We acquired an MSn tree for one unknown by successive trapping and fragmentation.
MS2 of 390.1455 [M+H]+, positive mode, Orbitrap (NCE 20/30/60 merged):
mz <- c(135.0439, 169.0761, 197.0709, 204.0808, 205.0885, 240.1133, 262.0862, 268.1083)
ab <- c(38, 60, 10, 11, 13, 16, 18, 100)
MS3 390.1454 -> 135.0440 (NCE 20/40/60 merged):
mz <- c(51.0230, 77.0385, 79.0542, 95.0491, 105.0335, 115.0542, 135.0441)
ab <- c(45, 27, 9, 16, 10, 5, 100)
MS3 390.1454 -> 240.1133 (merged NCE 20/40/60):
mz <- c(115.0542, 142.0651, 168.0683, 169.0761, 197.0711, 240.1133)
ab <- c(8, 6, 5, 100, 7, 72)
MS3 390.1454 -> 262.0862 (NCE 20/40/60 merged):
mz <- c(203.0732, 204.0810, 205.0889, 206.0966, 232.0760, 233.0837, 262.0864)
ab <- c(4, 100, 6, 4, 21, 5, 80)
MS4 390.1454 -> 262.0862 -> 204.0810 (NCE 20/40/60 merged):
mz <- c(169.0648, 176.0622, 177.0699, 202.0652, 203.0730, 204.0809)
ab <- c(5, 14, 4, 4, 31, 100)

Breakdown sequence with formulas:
C22H20N3O4+ -(C14H13N3O2)-> C8H7O2+
C22H20N3O4+ -(C8H6O3)-> C14H14N3O+
C22H20N3O4+ -(C5H8N2O2)-> C17H12NO2+ -(C2H2O2)-> C15H10N+
Formula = C22H19N3O4
Class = Pyridoindoles
Name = Tadalafil
Smiles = CN1CC(=O)N2C(Cc3c([nH]c4ccccc34)C2c2ccc3c(c2)OCO3)C1=O
